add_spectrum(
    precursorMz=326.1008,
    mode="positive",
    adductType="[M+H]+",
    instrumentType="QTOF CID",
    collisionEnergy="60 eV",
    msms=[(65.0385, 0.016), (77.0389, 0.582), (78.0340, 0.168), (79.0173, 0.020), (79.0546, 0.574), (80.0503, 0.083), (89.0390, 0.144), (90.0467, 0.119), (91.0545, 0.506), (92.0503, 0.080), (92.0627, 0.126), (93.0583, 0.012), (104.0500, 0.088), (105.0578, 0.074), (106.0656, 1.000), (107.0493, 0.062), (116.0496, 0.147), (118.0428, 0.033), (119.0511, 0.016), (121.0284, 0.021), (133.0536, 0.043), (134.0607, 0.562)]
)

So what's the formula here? C16H14F3NO3. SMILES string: c1ccc(OCc2cccc(C(N)=O)c2)c(OCC(F)(F)F)c1.
